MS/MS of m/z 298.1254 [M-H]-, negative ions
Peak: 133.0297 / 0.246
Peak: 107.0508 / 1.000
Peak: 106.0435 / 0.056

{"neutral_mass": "299.1322", "candidate_formulas": "C18H18FNO2 (+1.7 ppm), C21H17NO (+5.6 ppm), C15H22FNO2S (-9.5 ppm); 28 CHNOPSFCl formulas within 10 ppm", "formula": "C18H18FNO2", "smiles": "O=C(Cc1ccccc1O)NCC1(c2ccc(F)cc2)CC1", "instrument": "Bruker timsTOF Pro 2", "collision_energy": "40 eV", "ccs": "168.0"}
